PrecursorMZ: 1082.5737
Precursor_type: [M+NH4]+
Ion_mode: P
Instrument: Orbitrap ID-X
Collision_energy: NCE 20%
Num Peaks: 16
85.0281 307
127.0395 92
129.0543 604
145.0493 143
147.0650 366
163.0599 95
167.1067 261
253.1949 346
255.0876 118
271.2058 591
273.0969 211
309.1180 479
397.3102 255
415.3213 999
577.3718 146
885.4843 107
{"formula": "C51H84O23", "precursor_ion": "C51H88NO23+", "class": "Lipids and lipid-like molecules > Steroids and steroid derivatives > Steroidal glycosides", "name": "Protodeltonin", "smiles": "C1(OC2OC(C)C(O)C(O)C2O)C(OC2CCC3(C)C(=CCC4C3CCC3(C)C4CC4OC(O)(CCC(C)COC5OC(CO)C(O)C(O)C5O)C(C)C43)C2)OC(CO)C(OC2OC(CO)C(O)C(O)C2O)C1O", "reported_from": "Balanites aegyptiaca, Trigonella foenum-graecum, Dioscorea sinoparviflora, among others"}
